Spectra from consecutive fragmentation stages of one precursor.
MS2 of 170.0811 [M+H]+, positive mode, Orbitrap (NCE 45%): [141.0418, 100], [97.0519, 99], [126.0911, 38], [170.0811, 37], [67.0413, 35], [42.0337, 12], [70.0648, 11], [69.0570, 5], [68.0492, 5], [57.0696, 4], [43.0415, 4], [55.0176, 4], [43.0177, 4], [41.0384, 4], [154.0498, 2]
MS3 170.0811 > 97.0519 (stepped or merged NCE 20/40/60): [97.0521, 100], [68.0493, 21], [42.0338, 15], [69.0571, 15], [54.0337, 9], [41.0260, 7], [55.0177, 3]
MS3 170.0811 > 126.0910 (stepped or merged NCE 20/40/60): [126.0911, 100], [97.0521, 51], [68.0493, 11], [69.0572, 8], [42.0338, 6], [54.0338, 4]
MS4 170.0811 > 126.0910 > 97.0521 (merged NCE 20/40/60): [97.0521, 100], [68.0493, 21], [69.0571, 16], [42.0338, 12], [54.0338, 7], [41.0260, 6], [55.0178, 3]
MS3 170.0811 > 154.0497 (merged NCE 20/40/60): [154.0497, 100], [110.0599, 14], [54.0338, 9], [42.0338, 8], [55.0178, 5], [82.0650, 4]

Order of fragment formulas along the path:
C8H12NO3+ -(C3H5O2)-> C5H7NO+
C8H12NO3+ -(CO2)-> C7H12NO+ -(C2H5)-> C5H7NO+
C8H12NO3+ -(CH4)-> C7H8NO3+
Formula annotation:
C8H11NO3
Structure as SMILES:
C(CC)c1nc(C)c(C(=O)O)o1
Known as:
4-methyl-2-propyl-1,3-oxazole-5-carboxylic acid
